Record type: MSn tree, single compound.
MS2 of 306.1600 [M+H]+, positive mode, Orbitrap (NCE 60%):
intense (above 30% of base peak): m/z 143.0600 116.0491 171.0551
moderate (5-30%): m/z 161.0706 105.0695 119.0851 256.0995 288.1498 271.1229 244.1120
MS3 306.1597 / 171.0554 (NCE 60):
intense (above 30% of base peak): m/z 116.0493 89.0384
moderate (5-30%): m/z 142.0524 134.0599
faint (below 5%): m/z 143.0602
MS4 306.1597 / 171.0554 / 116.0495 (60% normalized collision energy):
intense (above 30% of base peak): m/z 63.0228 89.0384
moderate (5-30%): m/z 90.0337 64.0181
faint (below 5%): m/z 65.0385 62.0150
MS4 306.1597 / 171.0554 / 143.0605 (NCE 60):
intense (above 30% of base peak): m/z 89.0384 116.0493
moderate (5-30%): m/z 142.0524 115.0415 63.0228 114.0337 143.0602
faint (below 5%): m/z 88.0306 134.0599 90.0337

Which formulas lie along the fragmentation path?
C19H20N3O+, minus C9H13N gives C10H7N2O+, minus C2HNO gives C8H6N+
C19H20N3O+, minus C9H13N gives C10H7N2O+, minus CO gives C9H7N2+
1. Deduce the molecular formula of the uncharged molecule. C19H19N3O
2. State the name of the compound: 2-amino-N-(2,4,6-trimethylphenyl)quinoline-3-carboxamide
3. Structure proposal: Cc1cc(C)c(NC(=O)c2cc3ccccc3nc2N)c(C)c1
